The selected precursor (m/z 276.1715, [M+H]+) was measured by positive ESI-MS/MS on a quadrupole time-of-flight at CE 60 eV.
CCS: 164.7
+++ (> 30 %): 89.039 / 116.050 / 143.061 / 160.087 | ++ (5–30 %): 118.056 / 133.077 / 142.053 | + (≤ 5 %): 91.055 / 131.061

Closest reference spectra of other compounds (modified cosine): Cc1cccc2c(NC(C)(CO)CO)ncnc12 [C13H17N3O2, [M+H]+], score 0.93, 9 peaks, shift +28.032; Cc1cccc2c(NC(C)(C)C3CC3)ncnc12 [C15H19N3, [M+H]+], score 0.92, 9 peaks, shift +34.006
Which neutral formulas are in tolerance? C8H21N9S (+0.6 ppm), C13H26NO3P (-2.9 ppm), C15H21N3O2 (+3.1 ppm); 9 CHNOPSFCl formulas within 10 ppm
Elemental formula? C15H21N3O2
Elemental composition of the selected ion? C15H22N3O2+
Output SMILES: COCC(C)(CCO)Nc1ncnc2c(C)cccc12
Assigned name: 4-methoxy-3-methyl-3-[(8-methylquinazolin-4-yl)amino]butan-1-ol
